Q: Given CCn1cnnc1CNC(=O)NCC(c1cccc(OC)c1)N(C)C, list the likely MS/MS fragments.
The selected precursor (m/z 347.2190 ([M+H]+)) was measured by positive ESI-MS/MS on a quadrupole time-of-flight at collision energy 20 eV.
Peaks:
98.071 2 C4H8N3+
110.071 2 C5H8N3+
127.098 53 C5H11N4+
150.091 12 C9H12NO+
153.077 53 C6H9N4O+
176.071 4 C10H10NO2+
178.123 6 C11H16NO+
195.150 49 C11H19N2O+
221.129 40 C12H17N2O2+
302.162 100 C15H20N5O2+
347.219 75 C17H27N6O2+
Ion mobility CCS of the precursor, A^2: 180.6
